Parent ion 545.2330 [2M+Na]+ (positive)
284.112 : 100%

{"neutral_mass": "261.1226", "formula": "C12H15N5O2", "fragments": "284.112 C12H15N5NaO2+", "instrument": "Bruker timsTOF Pro 2", "collision_energy": "20 eV"}
